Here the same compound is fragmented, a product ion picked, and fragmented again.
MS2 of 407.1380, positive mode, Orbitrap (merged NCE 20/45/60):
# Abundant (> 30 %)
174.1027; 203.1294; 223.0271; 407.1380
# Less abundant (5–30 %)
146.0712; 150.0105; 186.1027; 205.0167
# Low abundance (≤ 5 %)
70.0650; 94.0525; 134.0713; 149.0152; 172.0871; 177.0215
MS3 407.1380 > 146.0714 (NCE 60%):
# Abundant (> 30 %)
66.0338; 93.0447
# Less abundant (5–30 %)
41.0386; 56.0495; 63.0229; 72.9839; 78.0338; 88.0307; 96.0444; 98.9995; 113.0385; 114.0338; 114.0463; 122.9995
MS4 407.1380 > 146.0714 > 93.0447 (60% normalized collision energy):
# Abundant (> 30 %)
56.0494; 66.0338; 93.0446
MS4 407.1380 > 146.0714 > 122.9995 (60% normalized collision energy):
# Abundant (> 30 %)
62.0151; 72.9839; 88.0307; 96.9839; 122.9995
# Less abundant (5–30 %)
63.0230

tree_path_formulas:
C21H20ClN6O+ -(C13H12ClN3O)-> C8H8N3+ -(C3H3N)-> C5H5N2+
adduct	[M+H]+
formula	C21H19ClN6O
smiles	O=C(c1cc(-c2ccc(Cl)cc2)n[nH]1)N1CCCC(c2nnc3ccccn23)C1
